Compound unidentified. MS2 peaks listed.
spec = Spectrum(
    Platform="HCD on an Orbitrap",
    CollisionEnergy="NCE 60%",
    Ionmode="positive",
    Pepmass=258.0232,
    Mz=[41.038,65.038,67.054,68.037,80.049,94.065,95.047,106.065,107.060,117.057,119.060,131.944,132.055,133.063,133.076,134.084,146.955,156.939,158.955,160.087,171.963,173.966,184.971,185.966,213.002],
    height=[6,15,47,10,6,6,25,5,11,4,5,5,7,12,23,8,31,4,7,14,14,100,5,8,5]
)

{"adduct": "[M+H]+", "formula": "C9H12BrN3O", "smiles": "n1cncc(Br)c1NCC1(O)CCC1"}
